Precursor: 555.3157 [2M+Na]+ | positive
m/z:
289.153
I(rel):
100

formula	C14H22N2O3
instrument	Bruker timsTOF Pro 2
collision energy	stepped 20/40/60 eV
ccs	252.2
